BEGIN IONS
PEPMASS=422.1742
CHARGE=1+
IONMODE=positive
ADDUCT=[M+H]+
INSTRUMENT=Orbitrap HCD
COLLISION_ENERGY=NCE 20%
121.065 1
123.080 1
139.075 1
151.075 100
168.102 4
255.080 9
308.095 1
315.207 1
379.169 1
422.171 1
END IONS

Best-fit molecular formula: C20H27N3O5S
Calculated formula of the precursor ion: C20H28N3O5S+
Annotated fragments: 255.080 C11H15N2O3S+, 168.102 C9H14NO2+, 151.075 C9H11O2+
Compound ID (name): N-[(2,5-DIMETHOXYPHENYL)METHYL]-3,5-DIMETHYL-4-(PYRROLIDINE-1-SULFONYL)-1H-PYRROLE-2-CARBOXAMIDE
Predicted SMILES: COc1ccc(OC)c(CNC(=O)c2[nH]c(C)c(S(=O)(=O)N3CCCC3)c2C)c1
